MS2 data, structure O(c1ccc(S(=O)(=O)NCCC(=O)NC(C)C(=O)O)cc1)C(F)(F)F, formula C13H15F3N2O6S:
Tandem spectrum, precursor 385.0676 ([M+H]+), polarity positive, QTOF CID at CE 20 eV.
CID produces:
abundant (over 30%): 254.0098, 339.0628 [C12H14F3N2O4S+] | less abundant (5 to 30%): 90.0549 [C3H8NO2+], 224.9832, 296.0216 [C12H10NO6S+], 341.0595, 367.0574 [C13H14F3N2O5S+], 385.0700 [C13H16F3N2O6S+]
Ion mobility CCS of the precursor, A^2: 184.9
